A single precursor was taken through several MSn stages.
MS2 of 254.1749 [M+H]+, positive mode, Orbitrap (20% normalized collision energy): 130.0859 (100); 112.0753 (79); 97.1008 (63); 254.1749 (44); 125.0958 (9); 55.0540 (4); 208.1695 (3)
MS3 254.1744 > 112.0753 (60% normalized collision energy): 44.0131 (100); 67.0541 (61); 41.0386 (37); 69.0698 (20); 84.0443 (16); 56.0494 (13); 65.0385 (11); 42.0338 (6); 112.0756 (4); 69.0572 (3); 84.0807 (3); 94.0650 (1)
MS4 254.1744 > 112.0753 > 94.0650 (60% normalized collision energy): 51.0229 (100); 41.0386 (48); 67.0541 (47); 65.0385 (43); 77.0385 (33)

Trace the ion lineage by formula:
C14H24NO3+ -(C8H14O2)-> C6H10NO+ -(H2O)-> C6H8N+
{"formula": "C14H23NO3", "smiles": "O=C(O)C1CCC(NC(=O)C2CCCCCC2)C1"}
